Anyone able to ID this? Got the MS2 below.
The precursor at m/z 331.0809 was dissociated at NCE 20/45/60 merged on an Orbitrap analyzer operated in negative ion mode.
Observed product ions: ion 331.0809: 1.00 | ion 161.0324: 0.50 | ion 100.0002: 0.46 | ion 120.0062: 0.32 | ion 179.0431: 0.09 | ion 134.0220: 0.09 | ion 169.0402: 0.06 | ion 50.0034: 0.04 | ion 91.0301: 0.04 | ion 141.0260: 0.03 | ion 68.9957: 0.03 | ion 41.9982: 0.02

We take [M-H]-, so the intact neutral weighs 331.0809 + 1.0073 = 332.0882 Da.
With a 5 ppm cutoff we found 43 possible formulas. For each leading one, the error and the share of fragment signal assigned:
C16H11F3N4O -1.0 ppm, 100%
C8H15F3N6O3S +1.0 ppm, 100%
C9H8F4N10 +3.7 ppm, 90%
Equal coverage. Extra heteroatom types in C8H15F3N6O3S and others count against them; C16H11F3N4O stands (-1.0 ppm, RDBE 12).
Top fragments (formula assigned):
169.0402 C10H5N2O-, loss of C6H5F3N2
161.0324 C6H4F3N2-, loss of C10H6N2O
141.0260 C6H3F2N2-, loss of C10H7FN2O
91.0301 C5H3N2-, loss of C11H7F3N2O
Candidate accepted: Cc1nc(C(=O)Nc2cccc3ncccc23)cc(C(F)(F)F)n1, C16H11F3N4O.
